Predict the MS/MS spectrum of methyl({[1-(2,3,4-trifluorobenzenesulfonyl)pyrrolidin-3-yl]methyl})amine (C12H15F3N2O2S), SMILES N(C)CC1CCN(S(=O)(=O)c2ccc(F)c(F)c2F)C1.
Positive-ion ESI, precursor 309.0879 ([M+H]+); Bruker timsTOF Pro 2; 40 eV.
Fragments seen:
82.066,11% <C5H8N+>
83.073,9% <C5H9N+>
131.011,24% <C6H2F3+>
147.006,45%
159.017,22%
194.973,100% <C6H2F3O2S+>
224.000,6% <C7H5F3NO2S+>
278.046,13% <C11H11F3NO2S+>
Collision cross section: 162.6
